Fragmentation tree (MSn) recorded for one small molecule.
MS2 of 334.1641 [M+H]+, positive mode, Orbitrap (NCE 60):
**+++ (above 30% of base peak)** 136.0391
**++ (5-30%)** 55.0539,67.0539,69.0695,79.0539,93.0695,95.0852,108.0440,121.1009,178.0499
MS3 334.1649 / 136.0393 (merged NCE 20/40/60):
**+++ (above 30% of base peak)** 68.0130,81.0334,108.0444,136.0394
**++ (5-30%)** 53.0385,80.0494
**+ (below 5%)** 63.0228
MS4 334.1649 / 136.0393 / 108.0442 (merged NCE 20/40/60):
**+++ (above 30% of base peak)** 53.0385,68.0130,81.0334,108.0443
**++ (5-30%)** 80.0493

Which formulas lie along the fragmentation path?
C18H24NO5+, minus C11H18O3 gives C7H6NO2+, minus CO gives C6H6NO+
Q: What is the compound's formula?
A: C18H23NO5
Q: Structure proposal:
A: CC(=O)Oc1ccc(NC(=O)CCC2CCCCC2)c(C(=O)O)c1
Q: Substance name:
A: 5-(acetyloxy)-2-[(3-cyclohexylpropanoyl)amino]benzoic acid
